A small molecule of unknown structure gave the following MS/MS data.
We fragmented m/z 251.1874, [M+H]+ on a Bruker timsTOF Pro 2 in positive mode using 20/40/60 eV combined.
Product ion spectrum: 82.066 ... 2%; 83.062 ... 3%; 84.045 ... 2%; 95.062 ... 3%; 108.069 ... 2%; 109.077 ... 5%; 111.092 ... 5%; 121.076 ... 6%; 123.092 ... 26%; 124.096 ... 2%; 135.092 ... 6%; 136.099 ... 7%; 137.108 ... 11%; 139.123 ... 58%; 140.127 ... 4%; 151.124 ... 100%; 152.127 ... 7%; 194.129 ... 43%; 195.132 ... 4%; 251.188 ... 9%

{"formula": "C13H22N4O", "smiles": "CCc1nn(C)c(CC)c1CNC(=O)N1CCC1"}
